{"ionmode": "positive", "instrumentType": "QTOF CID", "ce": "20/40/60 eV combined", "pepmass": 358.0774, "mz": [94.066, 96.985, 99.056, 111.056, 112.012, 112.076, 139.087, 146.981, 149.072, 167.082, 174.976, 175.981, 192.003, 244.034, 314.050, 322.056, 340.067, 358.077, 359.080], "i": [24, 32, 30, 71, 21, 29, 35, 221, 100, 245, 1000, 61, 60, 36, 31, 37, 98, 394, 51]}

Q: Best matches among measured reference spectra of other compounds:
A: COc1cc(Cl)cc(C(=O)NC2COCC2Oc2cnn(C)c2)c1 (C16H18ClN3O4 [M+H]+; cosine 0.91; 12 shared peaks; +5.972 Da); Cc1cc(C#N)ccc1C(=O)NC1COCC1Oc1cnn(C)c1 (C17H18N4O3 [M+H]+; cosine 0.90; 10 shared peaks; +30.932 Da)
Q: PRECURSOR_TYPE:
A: [M+H]+
Q: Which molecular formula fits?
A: C15H14ClF2N3O3
Q: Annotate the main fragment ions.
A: 340.067 C15H13ClF2N3O2+, 174.976 C7H2ClF2O+, 167.082 C8H11N2O2+, 146.981 C6H2ClF2+, 111.056 C5H7N2O+
Q: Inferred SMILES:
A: c1c(OC2COCC2NC(=O)c2ccc(F)c(Cl)c2F)cnn1C
